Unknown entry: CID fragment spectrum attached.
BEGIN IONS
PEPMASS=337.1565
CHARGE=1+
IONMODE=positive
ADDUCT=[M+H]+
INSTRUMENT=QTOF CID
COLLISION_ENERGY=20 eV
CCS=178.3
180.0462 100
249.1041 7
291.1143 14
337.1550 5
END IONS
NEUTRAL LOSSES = C2H6O (ethanol) to 291.1143
FORMULA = C17H21FN2O4
SMILES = CCOC(=O)CCN(C(=O)c1ccc(F)c(NC(C)=O)c1)C1CC1
NAME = ethyl 3-[N-cyclopropyl-1-(3-acetamido-4-fluorophenyl)formamido]propanoate
